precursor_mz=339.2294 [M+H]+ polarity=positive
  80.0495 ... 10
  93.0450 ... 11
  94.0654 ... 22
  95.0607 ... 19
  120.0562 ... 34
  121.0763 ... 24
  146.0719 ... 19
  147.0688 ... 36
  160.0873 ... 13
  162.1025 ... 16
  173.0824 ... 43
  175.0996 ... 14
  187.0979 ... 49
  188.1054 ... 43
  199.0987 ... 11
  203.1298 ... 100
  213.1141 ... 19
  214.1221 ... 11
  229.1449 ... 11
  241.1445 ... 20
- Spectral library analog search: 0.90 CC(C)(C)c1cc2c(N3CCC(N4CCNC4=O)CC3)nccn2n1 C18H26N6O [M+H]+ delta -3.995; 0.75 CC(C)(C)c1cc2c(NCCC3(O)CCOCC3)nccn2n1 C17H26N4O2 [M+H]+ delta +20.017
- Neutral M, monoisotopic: 338.2219
- Suggest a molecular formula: C19H26N6
- Exercise: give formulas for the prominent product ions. 203.1298 C11H15N4+, 188.1054 C10H12N4+, 187.0979 C10H11N4+, 173.0824 C9H9N4+, 147.0688 C7H7N4+
- Connectivity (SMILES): Cc1n[nH]cc1C1CCN(c2nccn3nc(C(C)(C)C)cc23)CC1
- Instrument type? Bruker timsTOF Pro 2
- Collision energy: 60 eV
- Collision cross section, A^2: 194.6
